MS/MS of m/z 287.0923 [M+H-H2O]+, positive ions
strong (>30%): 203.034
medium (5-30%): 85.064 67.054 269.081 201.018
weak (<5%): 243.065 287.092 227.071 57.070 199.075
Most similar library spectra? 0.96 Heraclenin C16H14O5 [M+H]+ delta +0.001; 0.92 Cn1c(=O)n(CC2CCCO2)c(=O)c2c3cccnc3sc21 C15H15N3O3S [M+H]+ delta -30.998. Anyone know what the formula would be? C16H16O6. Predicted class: Furanocoumarins. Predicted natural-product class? Shikimates and Phenylpropanoids / Coumarins. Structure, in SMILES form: c12ccc(=O)oc1c(OCC(O)C(C)(C)O)c1occc1c2. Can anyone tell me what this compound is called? Heraclenol. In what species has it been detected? Skimmia laureola, Rhadinothamnus rudis, Metrodorea flavida and others. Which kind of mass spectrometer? Orbitrap ID-X. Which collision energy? NCE 20%.
